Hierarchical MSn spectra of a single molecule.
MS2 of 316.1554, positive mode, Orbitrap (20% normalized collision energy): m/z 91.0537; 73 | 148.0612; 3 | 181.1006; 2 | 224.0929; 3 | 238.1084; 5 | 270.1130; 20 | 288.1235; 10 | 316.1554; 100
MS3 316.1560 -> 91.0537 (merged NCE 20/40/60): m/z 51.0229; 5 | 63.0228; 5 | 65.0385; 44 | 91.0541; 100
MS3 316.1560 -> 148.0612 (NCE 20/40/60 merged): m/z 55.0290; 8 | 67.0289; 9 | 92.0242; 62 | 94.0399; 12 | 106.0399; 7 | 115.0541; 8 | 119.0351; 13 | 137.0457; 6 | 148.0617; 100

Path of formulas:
C19H18N5+ -(C12H11N5)-> C7H7+
C19H18N5+ -(C13H12)-> C6H6N5+
Question: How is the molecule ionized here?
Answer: [M+H]+
Question: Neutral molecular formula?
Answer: C19H17N5
Question: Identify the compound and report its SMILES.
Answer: N#Cc1cnc(N(Cc2ccccc2)Cc2ccccc2)nc1N
